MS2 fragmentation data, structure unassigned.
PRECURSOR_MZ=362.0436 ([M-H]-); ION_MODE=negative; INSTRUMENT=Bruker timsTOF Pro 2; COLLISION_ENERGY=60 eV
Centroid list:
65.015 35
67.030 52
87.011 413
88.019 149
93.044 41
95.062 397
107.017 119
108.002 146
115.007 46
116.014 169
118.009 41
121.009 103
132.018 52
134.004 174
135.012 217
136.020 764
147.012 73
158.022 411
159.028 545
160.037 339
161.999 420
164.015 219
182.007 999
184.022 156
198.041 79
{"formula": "C13H12F3N3O4S", "smiles": "CCn1cc(S(=O)(=O)Nc2ccc(C(=O)O)c(C(F)(F)F)c2)cn1"}
